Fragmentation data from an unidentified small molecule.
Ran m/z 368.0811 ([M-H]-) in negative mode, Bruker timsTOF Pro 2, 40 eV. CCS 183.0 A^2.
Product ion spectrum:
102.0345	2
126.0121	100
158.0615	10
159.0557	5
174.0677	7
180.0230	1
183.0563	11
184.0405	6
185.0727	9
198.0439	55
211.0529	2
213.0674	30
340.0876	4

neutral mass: 369.0880
precursor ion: C19H15ClN3O3-
formula: C19H16ClN3O3
rdbe: 13
groups: amide, lactam, benzene ring, aryl chloride
smiles: CN1C(=O)c2ccccc2N2C(=O)CCC12C(=O)Nc1ccc(Cl)cc1
